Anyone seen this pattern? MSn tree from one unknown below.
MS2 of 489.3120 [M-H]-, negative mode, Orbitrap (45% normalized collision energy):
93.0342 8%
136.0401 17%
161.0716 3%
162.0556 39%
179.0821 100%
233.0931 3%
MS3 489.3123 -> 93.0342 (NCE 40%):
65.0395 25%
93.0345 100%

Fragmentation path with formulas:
C31H41N2O3- -(C25H36N2O2)-> C6H5O-
formula	C31H42N2O3
class	Benzene and substituted derivatives / Benzoic acids and derivatives
smiles	CCC=CCC=CCC=CCC=CCC=CCC=CCCC(=O)NCCNC(=O)c1ccccc1O
name	Edasalonexent
